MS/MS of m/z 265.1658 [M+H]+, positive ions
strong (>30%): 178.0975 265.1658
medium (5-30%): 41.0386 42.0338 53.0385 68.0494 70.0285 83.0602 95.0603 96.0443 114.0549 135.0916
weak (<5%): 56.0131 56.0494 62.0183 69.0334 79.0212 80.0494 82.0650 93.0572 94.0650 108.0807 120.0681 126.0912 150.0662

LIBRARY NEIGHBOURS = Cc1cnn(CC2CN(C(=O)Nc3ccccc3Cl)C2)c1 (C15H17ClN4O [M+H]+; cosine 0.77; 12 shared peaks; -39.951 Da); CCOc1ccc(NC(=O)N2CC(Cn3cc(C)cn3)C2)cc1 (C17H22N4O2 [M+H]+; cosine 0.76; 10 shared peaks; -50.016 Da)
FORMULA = C13H20N4O2
NEUTRAL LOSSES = C4H9NO (morpholine) to 178.0975
GROUPS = urea, morpholine, pyrrolidine, pyrazole
SMILES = Cc1cnn(C2CCN(C(=O)N3CCOCC3)C2)c1
INSTRUMENT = Orbitrap ID-X, MSn scans merged into one pseudo-MS2
COLLISION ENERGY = merged NCE 15/20/30/40/60
